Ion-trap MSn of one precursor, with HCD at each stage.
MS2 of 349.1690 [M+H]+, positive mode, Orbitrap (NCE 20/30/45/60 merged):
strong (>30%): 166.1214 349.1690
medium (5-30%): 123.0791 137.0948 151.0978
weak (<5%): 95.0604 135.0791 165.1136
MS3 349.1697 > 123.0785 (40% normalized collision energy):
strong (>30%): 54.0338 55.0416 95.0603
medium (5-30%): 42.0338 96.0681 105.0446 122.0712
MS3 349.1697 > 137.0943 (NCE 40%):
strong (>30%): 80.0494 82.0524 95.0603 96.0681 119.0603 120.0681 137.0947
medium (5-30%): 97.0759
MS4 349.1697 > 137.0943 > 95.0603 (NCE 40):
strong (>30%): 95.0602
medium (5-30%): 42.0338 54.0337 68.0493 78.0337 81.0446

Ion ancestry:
C17H25N4O2S+ -(C11H16NO2S)-> C6H9N3+
C17H25N4O2S+ -(C10H14NO2S)-> C7H11N3+ -(C2H4N)-> C5H7N2+
Q: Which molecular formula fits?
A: C17H24N4O2S
Q: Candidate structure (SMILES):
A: Cc1cc(C)c(S(=O)(=O)Nc2c(C)nc(N(C)C)nc2C)cc1C
